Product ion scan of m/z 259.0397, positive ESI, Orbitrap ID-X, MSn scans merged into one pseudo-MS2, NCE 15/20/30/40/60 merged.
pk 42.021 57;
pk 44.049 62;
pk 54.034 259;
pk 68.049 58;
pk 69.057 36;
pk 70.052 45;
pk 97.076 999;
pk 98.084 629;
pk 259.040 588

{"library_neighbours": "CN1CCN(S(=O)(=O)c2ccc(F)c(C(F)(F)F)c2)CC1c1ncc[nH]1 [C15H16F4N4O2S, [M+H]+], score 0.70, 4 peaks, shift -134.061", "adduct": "[M+H]+", "candidate_formulas": "C10H6N6OS (+0.2 ppm), C11H12Cl2N2O (-0.9 ppm), C14H7FO4 (-1.6 ppm); 19 CHNOPSFCl formulas within 5 ppm", "formula": "C11H12Cl2N2O", "smiles": "CC(Oc1c(Cl)cccc1Cl)C1=NCCN1", "name": "Lofexidine"}
